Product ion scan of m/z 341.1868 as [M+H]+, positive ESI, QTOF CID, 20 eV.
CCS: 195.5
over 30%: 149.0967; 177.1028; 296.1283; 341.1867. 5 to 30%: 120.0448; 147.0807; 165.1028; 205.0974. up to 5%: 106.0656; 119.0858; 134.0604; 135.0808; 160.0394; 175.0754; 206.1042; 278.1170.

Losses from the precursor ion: C2H7N (dimethylamine or ethylamine) to 296.1283
Formula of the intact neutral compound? C20H24N2O3
Structure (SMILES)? CCNC(=O)c1cccc(NC(=O)COc2cc(C)ccc2CC)c1
